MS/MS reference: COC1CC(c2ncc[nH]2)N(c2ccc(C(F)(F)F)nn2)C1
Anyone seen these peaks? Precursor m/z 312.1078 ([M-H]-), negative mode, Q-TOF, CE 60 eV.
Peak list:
74.0015 14
77.0142 13 = C4HN2-
94.0092 100
105.0408 13
105.0447 37 = C6H5N2-
105.0536 14
114.0150 11 = C5H2F2N-
117.0459 16 = C7H5N2-
153.0241 4
162.0230 11
162.0294 84 = C5H3F3N3-
183.0130 14
